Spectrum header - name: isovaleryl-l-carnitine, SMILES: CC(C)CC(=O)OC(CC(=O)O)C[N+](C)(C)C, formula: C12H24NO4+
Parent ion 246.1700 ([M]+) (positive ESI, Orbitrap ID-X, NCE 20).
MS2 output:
60.081 / 14 <C3H10N+>
85.028 / 100 <C4H5O2+>
85.065 / 5 <C5H9O+>
144.102 / 3 <C7H14NO2+>
187.097 / 35 <C9H15O4+>
246.170 / 92 <C12H24NO4+>
